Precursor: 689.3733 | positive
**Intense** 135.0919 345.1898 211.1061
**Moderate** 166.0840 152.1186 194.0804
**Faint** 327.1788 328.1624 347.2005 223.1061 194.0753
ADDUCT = [2M+H]+
NEUTRAL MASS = 344.1824
FORMULA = C16H23F3N4O
RDBE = 6
GROUPS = amide, tertiary amine, piperidine, pyrazole, trifluoromethyl
SMILES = O=C(NCc1[nH]nc2c1CCCC2)C1CCCN(CC(F)(F)F)C1
INSTRUMENT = Bruker timsTOF Pro 2
COLLISION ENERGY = 60 eV
CCS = 258.3
